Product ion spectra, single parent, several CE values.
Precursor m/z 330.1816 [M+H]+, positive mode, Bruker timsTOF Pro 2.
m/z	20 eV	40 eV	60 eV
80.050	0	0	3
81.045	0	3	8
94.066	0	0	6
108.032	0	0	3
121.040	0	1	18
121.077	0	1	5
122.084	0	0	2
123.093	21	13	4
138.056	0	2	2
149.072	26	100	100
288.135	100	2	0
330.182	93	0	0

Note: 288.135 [C15H18N3O3+] is the top peak at low CE, replaced by 149.072 [C8H9N2O+] once the energy is high.
Fragments: 288.135 C15H18N3O3+, 149.072 C8H9N2O+, 123.093 C7H11N2+, 121.040 C6H5N2O+
Formula: C18H23N3O3
Smiles: COc1ccc(NC(=O)c2cnn3c2CCCC3)cc1OC(C)C
